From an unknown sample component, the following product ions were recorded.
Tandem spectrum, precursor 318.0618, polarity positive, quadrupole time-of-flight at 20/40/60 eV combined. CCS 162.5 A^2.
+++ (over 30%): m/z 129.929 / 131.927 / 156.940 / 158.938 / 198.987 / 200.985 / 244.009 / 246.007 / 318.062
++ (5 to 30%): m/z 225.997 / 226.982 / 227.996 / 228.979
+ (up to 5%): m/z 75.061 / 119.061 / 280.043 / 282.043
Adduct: [M+H]+
Neutral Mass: 317.0539
Formula: C12H17BrFN3O
Groups: amide, pyrimidine, aryl bromide
Smiles: CC(C)c1ncc(Br)c(C(=O)NC(C)(C)CF)n1
